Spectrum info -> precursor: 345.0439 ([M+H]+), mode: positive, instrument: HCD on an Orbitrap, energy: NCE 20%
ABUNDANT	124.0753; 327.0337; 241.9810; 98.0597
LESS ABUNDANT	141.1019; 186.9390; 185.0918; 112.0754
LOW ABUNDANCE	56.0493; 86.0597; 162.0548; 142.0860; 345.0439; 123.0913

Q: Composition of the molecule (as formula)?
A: C13H17BrN2O4
Q: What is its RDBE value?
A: 6
Q: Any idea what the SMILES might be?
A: Cc1cc(C(=O)NCC(O)CN2CCCC2=O)oc1Br
